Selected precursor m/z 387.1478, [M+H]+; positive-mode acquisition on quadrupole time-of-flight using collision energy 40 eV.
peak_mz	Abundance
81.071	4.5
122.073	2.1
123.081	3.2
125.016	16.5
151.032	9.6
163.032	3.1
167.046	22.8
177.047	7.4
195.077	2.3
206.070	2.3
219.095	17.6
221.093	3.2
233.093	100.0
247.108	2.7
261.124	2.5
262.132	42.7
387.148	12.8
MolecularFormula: C21H23ClN2O3. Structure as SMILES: O=C1NC(=O)C2CN(C(=O)C3(Cc4ccc(Cl)cc4)CC4CCC3C4)CC12.
